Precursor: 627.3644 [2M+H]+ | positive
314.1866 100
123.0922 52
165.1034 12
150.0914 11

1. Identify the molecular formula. C18H23N3O2
2. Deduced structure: COc1ccc2c(c1)CCN2C(=O)CC(C)c1c(C)n[nH]c1C
3. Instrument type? Bruker timsTOF Pro 2
4. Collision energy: 20/40/60 eV combined
5. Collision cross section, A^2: 252.2
